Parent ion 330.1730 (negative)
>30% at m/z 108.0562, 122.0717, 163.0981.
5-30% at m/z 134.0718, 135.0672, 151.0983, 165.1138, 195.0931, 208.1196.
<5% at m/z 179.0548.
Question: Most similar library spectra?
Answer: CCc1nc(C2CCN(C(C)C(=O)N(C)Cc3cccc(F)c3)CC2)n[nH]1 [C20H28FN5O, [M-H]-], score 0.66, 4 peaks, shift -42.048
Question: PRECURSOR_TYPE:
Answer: [M-H]-
Question: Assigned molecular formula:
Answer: C17H22FN5O
Question: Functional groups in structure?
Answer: amide, tertiary amine, benzene ring, pyrrolidine, aryl fluoride
Question: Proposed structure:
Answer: Cc1nc(C2CCN(CC(=O)NCc3ccc(C)c(F)c3)C2)n[nH]1
Question: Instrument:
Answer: Orbitrap ID-X
Question: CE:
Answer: NCE 45
